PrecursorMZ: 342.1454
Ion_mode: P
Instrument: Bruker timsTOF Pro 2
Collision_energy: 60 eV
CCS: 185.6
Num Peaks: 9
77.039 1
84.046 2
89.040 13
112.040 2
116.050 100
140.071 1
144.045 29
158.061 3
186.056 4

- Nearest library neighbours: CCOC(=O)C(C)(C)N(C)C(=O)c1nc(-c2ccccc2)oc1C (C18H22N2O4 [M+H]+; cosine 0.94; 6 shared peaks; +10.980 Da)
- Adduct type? [M+H]+
- Top-ranked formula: C18H19N3O4
- Determine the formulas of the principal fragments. 186.056 C11H8NO2+; 158.061 C10H8NO+; 144.045 C9H6NO+; 116.050 C8H6N+
- RDB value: 11
- Output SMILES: Cc1oc(-c2ccccc2)nc1C(=O)NCCCN1C(=O)CCC1=O
